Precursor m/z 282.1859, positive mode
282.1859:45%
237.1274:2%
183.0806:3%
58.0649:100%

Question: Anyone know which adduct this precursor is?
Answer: [M+H]+
Question: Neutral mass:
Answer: 281.1780
Question: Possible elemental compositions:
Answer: C11H25ClFN5 (+1.3 ppm), C16H24FNO2 (-1.7 ppm), C19H23NO (+2.3 ppm), C9H21F2N7O (+3.8 ppm), C11H27N3O3S (+4.7 ppm); 6 CHNOPSFCl formulas within 5 ppm
Question: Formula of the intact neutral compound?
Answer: C19H23NO
Question: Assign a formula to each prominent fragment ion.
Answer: 58.0649 C3H8N+
Question: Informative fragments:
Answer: 58.0649 = dimethyliminium
Question: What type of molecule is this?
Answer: Benzenoids > Benzene and substituted derivatives > Diphenylmethanes
Question: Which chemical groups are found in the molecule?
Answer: tertiary amine, benzene ring
Question: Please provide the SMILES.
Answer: CN(C)CC1CCOC1(c1ccccc1)c1ccccc1
Question: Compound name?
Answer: Blarcamesine
Question: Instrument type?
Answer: Orbitrap ID-X
Question: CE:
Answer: NCE 20
